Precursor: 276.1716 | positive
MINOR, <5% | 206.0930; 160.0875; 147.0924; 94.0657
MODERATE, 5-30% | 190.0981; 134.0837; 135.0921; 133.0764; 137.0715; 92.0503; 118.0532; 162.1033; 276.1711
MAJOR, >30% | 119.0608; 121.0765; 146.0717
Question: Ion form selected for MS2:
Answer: [M+H]+
Question: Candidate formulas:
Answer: C8H21N9S (+0.9 ppm), C13H26NO3P (-2.6 ppm), C14H26ClNO2 (-3.2 ppm), C15H21N3O2 (+3.4 ppm); 10 CHNOPSFCl formulas within 10 ppm
Question: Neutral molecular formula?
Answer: C15H21N3O2
Question: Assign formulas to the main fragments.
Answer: 206.0930 C10H12N3O2+, 190.0981 C10H12N3O+, 162.1033 C9H12N3+, 146.0717 C8H8N3+, 121.0765 C7H9N2+, 119.0608 C7H7N2+, 118.0532 C7H6N2+, 92.0503 C6H6N+
Question: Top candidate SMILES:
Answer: CCC1(C)COCCN1C(=O)c1ccnc(C2CC2)n1
Question: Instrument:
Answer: Bruker timsTOF Pro 2
Question: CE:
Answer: 40 eV
Question: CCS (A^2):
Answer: 170.3
